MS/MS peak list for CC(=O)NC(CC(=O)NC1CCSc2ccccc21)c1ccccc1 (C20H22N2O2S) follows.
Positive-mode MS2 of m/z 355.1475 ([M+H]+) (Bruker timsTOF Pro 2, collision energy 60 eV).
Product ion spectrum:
79.054	32
103.054	101
105.070	85
106.065	209
115.054	295
116.062	999
131.049	91
134.019	178
147.026	39
149.042	252
